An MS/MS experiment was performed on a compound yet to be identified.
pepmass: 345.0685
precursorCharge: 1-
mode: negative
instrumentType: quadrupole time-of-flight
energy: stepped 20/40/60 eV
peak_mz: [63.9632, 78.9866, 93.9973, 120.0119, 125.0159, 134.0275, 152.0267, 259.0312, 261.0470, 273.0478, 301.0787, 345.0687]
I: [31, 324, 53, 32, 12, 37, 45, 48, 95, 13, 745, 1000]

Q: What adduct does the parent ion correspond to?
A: [M-H]-
Q: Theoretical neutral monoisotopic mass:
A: 346.0754
Q: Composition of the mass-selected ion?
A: C14H18ClN2O4S-
Q: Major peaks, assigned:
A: 301.0787 C13H18ClN2O2S-, 261.0470 C10H14ClN2O2S-, 259.0312 C10H12ClN2O2S-, 152.0267 C8H7ClN-, 134.0275 C4H8NO2S-, 120.0119 C3H6NO2S-, 93.9973 CH4NO2S-, 78.9866 CH3O2S-
Q: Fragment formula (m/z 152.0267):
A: C8H7ClN-
Q: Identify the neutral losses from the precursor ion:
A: CO2 (carbon dioxide) to 301.0787
Q: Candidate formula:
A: C14H19ClN2O4S
Q: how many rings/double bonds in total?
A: 6
Q: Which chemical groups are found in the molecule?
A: carboxylic acid, tertiary amine, sulfonamide, benzene ring, piperazine, aryl chloride
Q: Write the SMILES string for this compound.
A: CC1CN(Cc2c(Cl)cccc2C(=O)O)CCN1S(C)(=O)=O
